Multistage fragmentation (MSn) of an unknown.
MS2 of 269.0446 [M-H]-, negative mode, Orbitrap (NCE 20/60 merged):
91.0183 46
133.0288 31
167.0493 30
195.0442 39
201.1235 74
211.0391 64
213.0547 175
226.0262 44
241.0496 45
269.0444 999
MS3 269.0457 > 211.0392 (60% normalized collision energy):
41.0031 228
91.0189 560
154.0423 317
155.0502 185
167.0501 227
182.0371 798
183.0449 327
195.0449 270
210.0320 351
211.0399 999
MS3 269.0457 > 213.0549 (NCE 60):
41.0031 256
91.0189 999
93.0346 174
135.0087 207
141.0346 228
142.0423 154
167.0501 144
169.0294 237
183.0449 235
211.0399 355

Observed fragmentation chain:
C15H9O5- -(C2H2O2)-> C13H7O3-
C15H9O5- -(C2O2)-> C13H9O3-
FORMULA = C15H10O5
NAME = 3',4',7-Trihydroxyisoflavone
SMILES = O=c1c(-c2ccc(O)c(O)c2)coc2cc(O)ccc12
REPORTED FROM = Streptomyces avermitilis, Dalbergia odorifera and others
